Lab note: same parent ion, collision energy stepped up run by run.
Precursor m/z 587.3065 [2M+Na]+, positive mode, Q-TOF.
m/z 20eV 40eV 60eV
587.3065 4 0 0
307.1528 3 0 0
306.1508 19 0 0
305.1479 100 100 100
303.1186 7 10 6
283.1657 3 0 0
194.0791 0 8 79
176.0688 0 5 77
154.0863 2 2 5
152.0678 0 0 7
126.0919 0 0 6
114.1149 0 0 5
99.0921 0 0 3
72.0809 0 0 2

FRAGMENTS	305.1479 C14H22N2NaO4+, 194.0791 C8H13NNaO3+, 176.0688 C8H11NNaO2+
FORMULA	C14H22N2O4
SMILES	O=C(O)CC1CCCN1C(=O)CN1CCCCCC1=O
